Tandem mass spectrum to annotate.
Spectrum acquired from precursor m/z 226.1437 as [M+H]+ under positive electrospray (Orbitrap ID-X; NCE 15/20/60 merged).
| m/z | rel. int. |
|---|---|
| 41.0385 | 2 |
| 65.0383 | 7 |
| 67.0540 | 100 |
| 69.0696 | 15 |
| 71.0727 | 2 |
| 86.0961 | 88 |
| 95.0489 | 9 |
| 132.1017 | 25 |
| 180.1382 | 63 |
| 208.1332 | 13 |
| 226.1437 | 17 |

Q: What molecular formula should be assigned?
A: C12H19NO3
Q: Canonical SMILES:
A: CC(C)(C)C(NC(=O)C1CC=CC1)C(=O)O
Q: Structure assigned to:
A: 2-(Cyclopent-3-ene-1-carboxamido)-3,3-dimethylbutanoic acid
